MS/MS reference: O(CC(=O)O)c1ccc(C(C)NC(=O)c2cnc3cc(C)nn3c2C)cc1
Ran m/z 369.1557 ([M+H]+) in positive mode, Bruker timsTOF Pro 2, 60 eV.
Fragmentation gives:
77.0390 (22%) (C6H5+), 91.0549 (14%) (C7H7+), 93.0704 (16%) (C7H9+), 103.0547 (53%) (C8H7+), 105.0704 (20%) (C8H9+), 121.0652 (100%) (C8H9O+), 146.0717 (14%) (C8H8N3+), 174.0665 (16%) (C9H8N3O+)
CCS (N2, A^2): 180.7
